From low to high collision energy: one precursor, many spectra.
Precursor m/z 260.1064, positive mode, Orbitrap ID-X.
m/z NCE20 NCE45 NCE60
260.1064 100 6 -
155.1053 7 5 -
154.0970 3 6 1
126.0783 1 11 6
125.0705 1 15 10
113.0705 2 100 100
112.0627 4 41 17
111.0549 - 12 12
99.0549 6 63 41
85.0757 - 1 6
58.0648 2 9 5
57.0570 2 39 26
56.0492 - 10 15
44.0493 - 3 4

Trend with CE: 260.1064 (C10H18N3O3S+) dominant early, 113.0705 (C5H9N2O+) dominant late.
ADDUCT	[M+H]+
FRAGMENTS	126.0783 C6H10N2O+, 125.0705 C6H9N2O+, 113.0705 C5H9N2O+, 112.0627 C5H8N2O+, 111.0549 C5H7N2O+, 99.0549 C4H7N2O+, 57.0570 C3H7N+, 56.0492 C3H6N+
FORMULA	C10H17N3O3S
SMILES	CN1CC2CN(S(=O)(=O)C3CC3)CCN2C1=O
